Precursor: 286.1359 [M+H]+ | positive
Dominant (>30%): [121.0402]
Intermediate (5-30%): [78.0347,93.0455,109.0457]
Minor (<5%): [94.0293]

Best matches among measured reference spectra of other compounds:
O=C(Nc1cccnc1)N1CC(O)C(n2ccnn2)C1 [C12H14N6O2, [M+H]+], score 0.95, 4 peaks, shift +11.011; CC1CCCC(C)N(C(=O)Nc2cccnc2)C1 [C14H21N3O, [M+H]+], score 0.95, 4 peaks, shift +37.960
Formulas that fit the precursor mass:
C10H24ClN3O2S (+3.0 ppm), C16H16FN3O (+3.1 ppm), C15H21ClFNO (-3.3 ppm); 21 CHNOPSFCl formulas within 10 ppm
Deduce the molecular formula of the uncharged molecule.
C16H16FN3O
Can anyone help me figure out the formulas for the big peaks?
121.0402 C6H5N2O+; 109.0457 C7H6F+; 94.0293 C5H4NO+
What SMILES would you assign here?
O=C(Nc1cccnc1)N1CCC(c2cccc(F)c2)C1
Which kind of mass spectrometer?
Bruker timsTOF Pro 2
CE:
60 eV
CCS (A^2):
174.4
